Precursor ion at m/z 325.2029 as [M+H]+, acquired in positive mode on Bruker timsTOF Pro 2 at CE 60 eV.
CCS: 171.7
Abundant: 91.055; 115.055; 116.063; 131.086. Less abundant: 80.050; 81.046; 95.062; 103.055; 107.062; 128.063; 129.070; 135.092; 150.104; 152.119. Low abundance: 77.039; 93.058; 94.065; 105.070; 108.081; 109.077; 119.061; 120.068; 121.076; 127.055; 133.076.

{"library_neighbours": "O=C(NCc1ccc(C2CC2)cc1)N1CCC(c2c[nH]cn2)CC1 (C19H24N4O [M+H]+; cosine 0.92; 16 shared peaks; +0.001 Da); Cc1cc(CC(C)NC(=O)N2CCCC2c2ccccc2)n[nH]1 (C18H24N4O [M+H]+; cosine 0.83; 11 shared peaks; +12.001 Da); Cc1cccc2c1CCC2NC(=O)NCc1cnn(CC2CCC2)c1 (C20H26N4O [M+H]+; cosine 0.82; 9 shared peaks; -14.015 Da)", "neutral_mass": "324.1950", "candidate_formulas": "C19H24N4O (+1.9 ppm), C9H25FN10S (-3.8 ppm), C15H32O5S (-4.4 ppm); 24 CHNOPSFCl formulas within 10 ppm", "formula": "C19H24N4O", "fragments": "131.086 C10H11+, 116.063 C9H8+, 115.055 C9H7+, 91.055 C7H7+, 81.046 C4H5N2+", "rdbe": "10", "smiles": "C1CN(C(=O)NCc2ccc(C3CC3)cc2)CCC1c1ccn[nH]1", "name": "N-[(4-cyclopropylphenyl)methyl]-4-(1H-pyrazol-5-yl)piperidine-1-carboxamide"}
